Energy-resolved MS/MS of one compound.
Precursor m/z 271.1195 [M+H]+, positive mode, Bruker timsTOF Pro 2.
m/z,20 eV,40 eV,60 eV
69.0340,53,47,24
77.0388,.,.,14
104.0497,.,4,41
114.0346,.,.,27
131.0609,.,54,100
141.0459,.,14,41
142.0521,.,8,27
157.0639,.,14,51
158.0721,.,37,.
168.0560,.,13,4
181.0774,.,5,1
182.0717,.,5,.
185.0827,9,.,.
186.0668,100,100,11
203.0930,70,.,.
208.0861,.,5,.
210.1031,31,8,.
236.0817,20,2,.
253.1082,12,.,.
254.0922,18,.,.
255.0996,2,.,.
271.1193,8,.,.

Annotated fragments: 254.0922 C14H12N3O2+; 253.1082 C14H13N4O+; 236.0817 C14H10N3O+; 210.1031 C13H12N3+; 203.0930 C10H11N4O+; 186.0668 C10H8N3O+; 168.0560 C10H6N3+; 158.0721 C9H8N3+
Deduce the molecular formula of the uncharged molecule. C14H14N4O2
Give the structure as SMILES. NC(=O)c1ccn(-c2ccccc2NC(=O)C2CC2)n1
